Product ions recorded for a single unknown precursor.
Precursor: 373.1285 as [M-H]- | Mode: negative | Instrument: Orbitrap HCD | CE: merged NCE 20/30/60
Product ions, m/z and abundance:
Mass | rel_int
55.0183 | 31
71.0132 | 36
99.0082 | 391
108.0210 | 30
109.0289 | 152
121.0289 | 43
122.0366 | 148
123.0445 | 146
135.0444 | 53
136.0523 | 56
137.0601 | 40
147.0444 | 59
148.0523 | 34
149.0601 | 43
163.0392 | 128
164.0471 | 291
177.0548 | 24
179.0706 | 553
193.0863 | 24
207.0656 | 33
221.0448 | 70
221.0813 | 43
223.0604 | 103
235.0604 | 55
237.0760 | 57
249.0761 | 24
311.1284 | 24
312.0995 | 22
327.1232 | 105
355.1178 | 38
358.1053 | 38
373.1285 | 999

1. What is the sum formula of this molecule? C20H22O7
2. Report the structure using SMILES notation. COc1cc(CC2COC(=O)C2(O)Cc2ccc(O)c(OC)c2)ccc1O
